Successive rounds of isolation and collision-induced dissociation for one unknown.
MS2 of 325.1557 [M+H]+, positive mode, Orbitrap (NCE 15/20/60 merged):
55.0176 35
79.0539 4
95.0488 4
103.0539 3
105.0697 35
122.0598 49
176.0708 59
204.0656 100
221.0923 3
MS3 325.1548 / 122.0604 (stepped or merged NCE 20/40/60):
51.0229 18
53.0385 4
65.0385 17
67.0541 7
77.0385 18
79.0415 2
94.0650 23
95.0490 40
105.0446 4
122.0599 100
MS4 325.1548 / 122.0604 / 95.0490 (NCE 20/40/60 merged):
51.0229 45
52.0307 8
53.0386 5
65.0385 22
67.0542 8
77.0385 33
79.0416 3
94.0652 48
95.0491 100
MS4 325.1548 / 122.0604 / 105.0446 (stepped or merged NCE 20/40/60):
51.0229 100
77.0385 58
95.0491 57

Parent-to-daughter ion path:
C19H21N2O3+, minus C12H13NO2 gives C7H8NO+, minus CHN gives C6H7O+
Question: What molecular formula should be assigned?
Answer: C19H20N2O3
Question: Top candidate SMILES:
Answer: N(C(=O)CN1C(=O)CCOc2ccccc21)C(C)c1ccccc1
